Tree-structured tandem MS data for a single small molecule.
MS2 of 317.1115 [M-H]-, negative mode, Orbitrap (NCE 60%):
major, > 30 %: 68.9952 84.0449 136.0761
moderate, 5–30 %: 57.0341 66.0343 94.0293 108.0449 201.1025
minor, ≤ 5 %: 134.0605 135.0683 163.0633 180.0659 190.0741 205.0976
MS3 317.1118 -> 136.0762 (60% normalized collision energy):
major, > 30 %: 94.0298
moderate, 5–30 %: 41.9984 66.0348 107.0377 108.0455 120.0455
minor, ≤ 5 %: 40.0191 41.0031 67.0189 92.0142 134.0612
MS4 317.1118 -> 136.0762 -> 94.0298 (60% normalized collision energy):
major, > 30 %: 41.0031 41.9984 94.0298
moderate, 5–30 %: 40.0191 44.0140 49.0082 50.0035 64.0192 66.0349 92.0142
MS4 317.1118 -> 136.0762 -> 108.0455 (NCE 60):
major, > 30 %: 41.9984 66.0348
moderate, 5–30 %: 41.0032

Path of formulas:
C14H16F3N2O3- -(C6H6F3NO2)-> C8H10NO- -(C3H6)-> C5H4NO-
C14H16F3N2O3- -(C6H6F3NO2)-> C8H10NO- -(C2H4)-> C6H6NO-
- what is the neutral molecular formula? C14H17F3N2O3
- Any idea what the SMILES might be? CC(C)c1ccc(C(=O)N2CCOC(C(F)(F)F)C2)c(=O)[nH]1
